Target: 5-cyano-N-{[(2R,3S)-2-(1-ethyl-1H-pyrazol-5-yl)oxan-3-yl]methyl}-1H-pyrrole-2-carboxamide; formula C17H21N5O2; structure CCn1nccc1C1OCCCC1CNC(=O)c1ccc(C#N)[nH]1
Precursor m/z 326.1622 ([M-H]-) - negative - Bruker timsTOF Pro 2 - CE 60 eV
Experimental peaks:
64.0211  2 C4H2N-; 89.0151  7 C5HN2-; 90.0229  12 C5H2N2-; 91.0311  100 C5H3N2-
CCS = 179.5
